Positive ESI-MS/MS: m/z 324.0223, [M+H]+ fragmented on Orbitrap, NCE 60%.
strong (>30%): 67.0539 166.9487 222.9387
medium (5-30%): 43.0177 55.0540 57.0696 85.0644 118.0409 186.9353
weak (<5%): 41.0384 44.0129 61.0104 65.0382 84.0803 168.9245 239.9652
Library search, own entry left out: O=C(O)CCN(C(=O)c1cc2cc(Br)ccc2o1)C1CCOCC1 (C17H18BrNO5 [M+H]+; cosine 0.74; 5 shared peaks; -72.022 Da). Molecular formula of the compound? C14H14BrNO3. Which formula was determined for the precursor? C14H15BrNO3+. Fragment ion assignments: 222.9387 C9H4BrO2+; 166.9487 C7H4Br+; 67.0539 C5H7+. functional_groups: amide; benzene ring; furan; aryl bromide. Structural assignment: O=C(NCC1CCCO1)c1cc2cc(Br)ccc2o1.
